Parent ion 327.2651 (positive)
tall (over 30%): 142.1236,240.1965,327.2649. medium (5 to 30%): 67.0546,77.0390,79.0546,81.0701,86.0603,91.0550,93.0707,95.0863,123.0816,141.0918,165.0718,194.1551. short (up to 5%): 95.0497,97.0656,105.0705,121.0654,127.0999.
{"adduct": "[M+H]+", "neutral_mass": "326.2569", "formula": "C18H34N2O3", "neutral_losses": "C4H9NO (morpholine) to 240.1965", "smiles": "CCOC1CC(NCC(C)(C)N2CCOCC2)C12CCOCC2", "name": "3-ethoxy-N-[2-methyl-2-(morpholin-4-yl)propyl]-7-oxaspiro[3.5]nonan-1-amine", "instrument": "Bruker timsTOF Pro 2", "collision_energy": "20/40/60 eV combined", "ccs": "178.9"}
